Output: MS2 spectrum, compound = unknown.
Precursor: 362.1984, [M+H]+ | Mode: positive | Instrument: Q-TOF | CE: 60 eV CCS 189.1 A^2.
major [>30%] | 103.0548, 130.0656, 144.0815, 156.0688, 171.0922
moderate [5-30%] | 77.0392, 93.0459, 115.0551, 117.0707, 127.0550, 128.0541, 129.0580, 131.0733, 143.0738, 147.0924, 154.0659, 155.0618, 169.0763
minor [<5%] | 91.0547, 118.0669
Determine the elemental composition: C21H23N5O
Anyone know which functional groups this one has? amide, benzene ring, pyridine, pyrrolidine, pyrazole
Proposed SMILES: CC(NC(=O)c1cc(N2CCCC2)ccn1)c1ccccc1-n1cccn1
